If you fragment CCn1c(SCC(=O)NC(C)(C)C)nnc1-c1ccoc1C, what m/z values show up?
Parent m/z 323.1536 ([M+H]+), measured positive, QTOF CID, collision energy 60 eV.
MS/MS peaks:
big peaks (above 30% of base peak): 108.0451 / 109.0292. mid-size peaks (5-30%): 77.0392 / 106.0294 / 107.0371 / 107.0498 / 180.0596 [C8H10N3S+] / 192.0597 [C9H10N3S+] / 194.0395 [C8H8N3OS+]. small peaks (below 5%): 79.0547 / 122.0720 [C6H8N3+] / 135.0558 / 152.0285 [C6H6N3S+] / 166.0203 / 166.0438 [C7H8N3S+] / 180.0231 [C7H6N3OS+] / 181.0309 / 182.0380 [C7H8N3OS+] / 208.0547 [C9H10N3OS+].
